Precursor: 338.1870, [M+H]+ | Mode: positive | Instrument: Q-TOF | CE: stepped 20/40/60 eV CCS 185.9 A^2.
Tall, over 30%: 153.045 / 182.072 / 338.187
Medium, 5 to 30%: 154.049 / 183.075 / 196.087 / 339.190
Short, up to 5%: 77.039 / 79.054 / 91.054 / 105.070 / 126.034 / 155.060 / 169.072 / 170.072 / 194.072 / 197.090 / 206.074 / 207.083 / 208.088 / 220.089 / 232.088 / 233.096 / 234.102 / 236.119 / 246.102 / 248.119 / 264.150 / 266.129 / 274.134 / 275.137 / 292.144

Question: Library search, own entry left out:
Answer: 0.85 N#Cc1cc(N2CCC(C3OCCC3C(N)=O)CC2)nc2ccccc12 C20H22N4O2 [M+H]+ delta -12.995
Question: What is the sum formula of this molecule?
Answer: C20H23N3O2
Question: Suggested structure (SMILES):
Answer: C1CN(c2cc(C#N)c3ccccc3n2)CCC12C(O)CC2OCC
